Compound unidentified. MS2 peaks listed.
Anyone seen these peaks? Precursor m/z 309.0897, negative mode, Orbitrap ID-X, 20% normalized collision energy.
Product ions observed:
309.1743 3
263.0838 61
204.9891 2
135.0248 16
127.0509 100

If [M+HCOO]- is correct, the neutral compound is 309.0897 - 44.9982 = 264.0915 Da.
formula_candidates=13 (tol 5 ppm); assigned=C13H13FN2O3; error=+1.8 ppm; rdbe=8
Fragment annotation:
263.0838 C13H12FN2O3-, loss of formic acid from the adduct (CH2O2)
135.0248 C8H4FO-, loss of C6H10N2O4
127.0509 C5H7N2O2-, loss of C9H7FO3
Formula C13H13FN2O3 - structure O=C1CCC(NC(=O)Cc2ccc(F)cc2)C(=O)N1.
Closely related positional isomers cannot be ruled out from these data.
